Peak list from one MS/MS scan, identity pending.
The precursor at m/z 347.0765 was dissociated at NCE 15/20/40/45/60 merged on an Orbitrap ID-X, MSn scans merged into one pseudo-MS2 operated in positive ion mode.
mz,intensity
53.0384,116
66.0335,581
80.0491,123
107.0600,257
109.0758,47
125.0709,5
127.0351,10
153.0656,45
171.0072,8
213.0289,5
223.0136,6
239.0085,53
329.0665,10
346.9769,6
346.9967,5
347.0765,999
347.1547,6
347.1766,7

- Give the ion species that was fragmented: [M+H]+
- Formula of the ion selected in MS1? C16H13F2N4OS+
- Write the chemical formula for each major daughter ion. 239.0085 C10H5F2N2OS+; 109.0758 C6H9N2+; 107.0600 C6H7N2+
- What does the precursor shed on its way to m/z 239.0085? C6H8N2
- What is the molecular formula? C16H12F2N4OS
- How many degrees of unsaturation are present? 12
- Compound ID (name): N-[4-(2,4-Difluorophenyl)-1,3-thiazol-2-yl]-5,6-dimethylpyrimidine-4-carboxamide
- Enter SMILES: Cc1ncnc(C(=O)Nc2nc(-c3ccc(F)cc3F)cs2)c1C
